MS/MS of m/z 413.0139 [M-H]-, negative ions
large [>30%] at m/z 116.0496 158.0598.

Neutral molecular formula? C19H15BrN2O4. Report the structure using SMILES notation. CC(=O)c1cc(C(=O)OCC(=O)Nc2cccc(Br)c2)c2ccccn12. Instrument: Orbitrap ID-X. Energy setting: NCE 60.
